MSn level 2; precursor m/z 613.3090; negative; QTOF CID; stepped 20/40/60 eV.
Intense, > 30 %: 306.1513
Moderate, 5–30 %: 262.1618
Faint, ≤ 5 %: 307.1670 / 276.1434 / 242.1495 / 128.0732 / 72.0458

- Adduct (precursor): [2M-H]-
- Which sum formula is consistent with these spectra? C17H22FNO3
- Determine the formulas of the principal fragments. 306.1513 C17H21FNO3-, 262.1618 C16H21FNO-, 72.0458 C3H6NO-
- Structure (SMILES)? c1(F)ccccc1CCC(C)C(=O)N1CCC(C)(C(=O)O)C1
